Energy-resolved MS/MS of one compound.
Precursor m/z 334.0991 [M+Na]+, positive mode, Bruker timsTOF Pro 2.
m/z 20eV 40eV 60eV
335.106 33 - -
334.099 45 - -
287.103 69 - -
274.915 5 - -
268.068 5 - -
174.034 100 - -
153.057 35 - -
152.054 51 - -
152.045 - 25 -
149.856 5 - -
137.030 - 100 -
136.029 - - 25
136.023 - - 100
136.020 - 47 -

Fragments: 287.103 C16H14N3NaO+, 152.054 C8H10NS+, 137.030 C7H7NS+, 136.023 C7H6NS+
Formula: C17H17N3OS
Smiles: CSc1ccccc1NCc1noc(Cc2ccccc2)n1
